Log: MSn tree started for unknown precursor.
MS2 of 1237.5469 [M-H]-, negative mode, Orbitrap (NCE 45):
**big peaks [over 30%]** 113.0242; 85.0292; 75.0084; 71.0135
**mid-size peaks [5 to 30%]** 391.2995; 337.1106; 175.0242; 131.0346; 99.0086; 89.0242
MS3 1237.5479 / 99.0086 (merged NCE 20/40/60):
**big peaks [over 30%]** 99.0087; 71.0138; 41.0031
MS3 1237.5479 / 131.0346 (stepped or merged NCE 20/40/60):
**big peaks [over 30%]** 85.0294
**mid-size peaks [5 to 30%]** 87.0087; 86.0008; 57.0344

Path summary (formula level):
C57H89O29-, minus C53H86O26 gives C4H3O3-
C57H89O29-, minus C52H82O25 gives C5H7O4-
Which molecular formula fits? C57H90O29. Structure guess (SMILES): CC1OC(OC2C(OC(=O)C34CCC(C)(C)CC3C3=CCC5C6(C)CC(O)C(OC7OC(C(=O)O)C(O)C(O)C7O)C(C)(CO)C6C(O)CC5(C)C3(C)CC4O)OC(CO)C2O)C(O)C(O)C1OC1OCC(O)C(OC2OCC(O)(CO)C2O)C1O.
